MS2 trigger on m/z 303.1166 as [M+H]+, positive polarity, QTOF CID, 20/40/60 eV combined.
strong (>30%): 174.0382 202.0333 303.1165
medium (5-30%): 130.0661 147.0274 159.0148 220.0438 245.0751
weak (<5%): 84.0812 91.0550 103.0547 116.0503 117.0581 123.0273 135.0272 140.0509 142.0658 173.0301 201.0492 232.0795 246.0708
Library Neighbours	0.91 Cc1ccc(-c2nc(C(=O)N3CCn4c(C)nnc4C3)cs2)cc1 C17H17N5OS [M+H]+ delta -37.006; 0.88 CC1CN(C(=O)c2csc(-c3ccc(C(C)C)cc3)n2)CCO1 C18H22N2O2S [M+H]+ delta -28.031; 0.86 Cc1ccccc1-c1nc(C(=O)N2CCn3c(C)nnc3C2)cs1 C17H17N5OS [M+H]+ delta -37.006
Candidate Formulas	C14H12F2N6 (+0.6 ppm), C16H18N2O2S (+1.4 ppm), C9H23N2O5PS (+9.2 ppm); 49 CHNOPSFCl formulas within 10 ppm
Formula	C16H18N2O2S
Fragments	245.0751 C13H13N2OS+; 202.0333 C11H8NOS+; 174.0382 C10H8NS+; 159.0148 C9H5NS+; 91.0550 C7H7+
Smiles	Cc1ccc(-c2nc(C(=O)N3CCOC(C)C3)cs2)cc1
